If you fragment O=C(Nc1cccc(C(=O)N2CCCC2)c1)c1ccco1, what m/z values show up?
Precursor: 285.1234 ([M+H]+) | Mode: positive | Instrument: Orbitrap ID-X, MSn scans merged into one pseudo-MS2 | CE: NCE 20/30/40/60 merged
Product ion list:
strong (>30%): 95.013 [C5H3O2+] 214.050 [C12H8NO3+] 285.124 [C16H17N2O3+]
medium (5-30%): 55.054 [C4H7+] 65.038 95.049 103.054 115.054 130.065 [C9H8N+] 131.049 [C9H7O+] 158.060 [C10H8NO+] 186.055 [C11H8NO2+]
weak (<5%): 56.013 [C2H2NO+] 77.039 [C6H5+] 81.033 [C5H5O+] 93.033 98.060 [C5H8NO+] 140.049 [C10H6N+] 204.066
